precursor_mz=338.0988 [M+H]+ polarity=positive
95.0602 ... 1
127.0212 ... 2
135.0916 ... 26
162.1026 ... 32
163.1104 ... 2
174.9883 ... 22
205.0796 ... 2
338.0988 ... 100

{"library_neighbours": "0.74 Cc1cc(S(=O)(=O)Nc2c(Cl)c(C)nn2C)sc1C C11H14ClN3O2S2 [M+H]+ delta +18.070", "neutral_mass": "337.0919", "formula": "C15H19N3O2S2", "smiles": "Cc1cc(C)c(S(=O)(=O)N2CCC=C(c3cnn(C)c3)C2)s1", "instrument": "Orbitrap ID-X", "collision_energy": "20% (normalized)"}
